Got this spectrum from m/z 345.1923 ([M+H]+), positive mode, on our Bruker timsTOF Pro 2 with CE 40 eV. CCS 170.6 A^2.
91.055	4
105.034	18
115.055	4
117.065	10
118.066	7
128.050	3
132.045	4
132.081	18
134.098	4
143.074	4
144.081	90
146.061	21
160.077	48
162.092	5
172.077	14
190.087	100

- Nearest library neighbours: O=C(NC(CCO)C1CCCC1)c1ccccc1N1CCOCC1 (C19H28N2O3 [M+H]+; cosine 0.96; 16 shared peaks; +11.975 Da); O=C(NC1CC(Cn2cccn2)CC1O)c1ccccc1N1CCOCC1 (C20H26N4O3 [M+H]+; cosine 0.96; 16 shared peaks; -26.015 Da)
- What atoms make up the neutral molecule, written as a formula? C18H24N4O3
- Give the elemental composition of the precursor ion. C18H25N4O3+
- Write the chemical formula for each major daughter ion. 190.087 C11H12NO2+, 160.077 C10H10NO+, 144.081 C10H10N+
- What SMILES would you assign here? CN1C(=O)NC2CN(C(=O)c3ccccc3N3CCOCC3)CCC21
